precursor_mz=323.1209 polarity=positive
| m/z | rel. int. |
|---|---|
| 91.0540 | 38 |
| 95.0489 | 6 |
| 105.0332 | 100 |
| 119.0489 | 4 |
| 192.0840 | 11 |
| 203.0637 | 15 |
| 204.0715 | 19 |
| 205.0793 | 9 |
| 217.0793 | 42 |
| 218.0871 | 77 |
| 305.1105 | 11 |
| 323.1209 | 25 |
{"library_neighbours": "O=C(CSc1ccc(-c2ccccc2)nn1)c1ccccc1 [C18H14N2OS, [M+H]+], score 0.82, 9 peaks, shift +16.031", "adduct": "[M+H]+", "neutral_mass": "322.1140", "candidate_formulas": "C18H20ClFO2 (+0.1 ppm), C9H22ClF2N4O2P (-0.2 ppm), C19H18N2OS (-1.1 ppm), C10H18N4O8 (+3.6 ppm), C16H19FN2O2S (-4.7 ppm); 29 CHNOPSFCl formulas within 5 ppm", "formula": "C19H18N2OS", "fragments": "218.0871 C12H14N2S+; 217.0793 C12H13N2S+; 204.0715 C11H12N2S+; 105.0332 C7H5O+; 91.0540 C7H7+", "smiles": "Cc1nc(SCC(=O)c2ccccc2)c(C#N)c2c1CCCC2", "instrument": "Orbitrap ID-X", "collision_energy": "NCE 45%"}
